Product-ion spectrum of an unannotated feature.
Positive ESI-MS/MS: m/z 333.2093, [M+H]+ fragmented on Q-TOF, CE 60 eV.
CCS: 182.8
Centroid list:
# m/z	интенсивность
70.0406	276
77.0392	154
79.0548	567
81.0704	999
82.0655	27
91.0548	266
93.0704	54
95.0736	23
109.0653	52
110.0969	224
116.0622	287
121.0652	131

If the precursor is [M+H]+, then M = 333.2093 - 1.0073 = 332.2020 Da.
22 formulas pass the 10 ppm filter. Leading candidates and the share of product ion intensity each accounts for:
C18H25FN4O +2.4 ppm, 100%
C18H28N4S -4.3 ppm, 100%
C21H24N4 +5.8 ppm, 100%
C11H22F2N10 +7.0 ppm, 100%
C18H25FN4O or C21H24N4? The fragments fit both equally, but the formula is C18H25FN4O (+2.4 ppm, RDBE 8).
Interpreting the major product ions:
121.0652 C8H9O+, loss of C10H17FN4
116.0622 C4H7FN3+, loss of C14H19NO
110.0969 C7H12N+, loss of C11H14FN3O
93.0704 C7H9+, loss of C11H17FN4O
91.0548 C7H7+, loss of C11H19FN4O
81.0704 C6H9+, loss of C12H17FN4O
70.0406 C2H4N3+, loss of C16H22FNO
Note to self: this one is Cc1cccc(OC2CCCCC2NCc2ncnn2CCF)c1, C18H25FN4O.
